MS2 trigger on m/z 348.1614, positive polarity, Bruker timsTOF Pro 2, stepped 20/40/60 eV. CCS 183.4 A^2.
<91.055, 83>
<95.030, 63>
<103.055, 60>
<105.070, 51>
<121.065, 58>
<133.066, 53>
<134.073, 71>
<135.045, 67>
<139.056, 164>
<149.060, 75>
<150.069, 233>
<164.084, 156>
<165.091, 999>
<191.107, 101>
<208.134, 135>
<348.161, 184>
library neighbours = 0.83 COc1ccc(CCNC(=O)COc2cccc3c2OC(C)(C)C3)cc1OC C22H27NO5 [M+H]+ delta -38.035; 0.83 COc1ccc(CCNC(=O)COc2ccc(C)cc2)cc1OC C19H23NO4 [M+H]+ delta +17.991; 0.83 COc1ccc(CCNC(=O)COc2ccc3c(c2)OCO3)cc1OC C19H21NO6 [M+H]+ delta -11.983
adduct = [M+H]+
formula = C19H22FNO4
smiles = COc1ccc(CCNC(=O)C(C)Oc2ccc(F)cc2)cc1OC
